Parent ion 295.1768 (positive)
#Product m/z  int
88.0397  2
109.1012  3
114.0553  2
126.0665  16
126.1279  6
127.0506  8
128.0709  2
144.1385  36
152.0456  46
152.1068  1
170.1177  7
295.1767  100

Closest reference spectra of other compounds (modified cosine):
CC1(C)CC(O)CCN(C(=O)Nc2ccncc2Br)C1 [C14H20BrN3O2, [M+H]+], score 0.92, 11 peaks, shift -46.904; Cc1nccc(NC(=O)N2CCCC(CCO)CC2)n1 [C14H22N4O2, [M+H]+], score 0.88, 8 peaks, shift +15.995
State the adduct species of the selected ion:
[M+H]+
Neutral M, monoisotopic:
294.1692
State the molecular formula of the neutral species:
C14H22N4O3
Assigned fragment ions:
170.1177 C9H16NO2+; 152.0456 C6H6N3O2+; 144.1385 C8H18NO+; 127.0506 C5H7N2O2+; 126.0665 C5H8N3O+
Predicted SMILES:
COc1nccc(NC(=O)N2CCC(O)CC(C)(C)C2)n1
Best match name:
5-hydroxy-N-(2-methoxypyrimidin-4-yl)-3,3-dimethylazepane-1-carboxamide
Instrument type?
Bruker timsTOF Pro 2
Energy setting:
20 eV
Collision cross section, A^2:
172.5
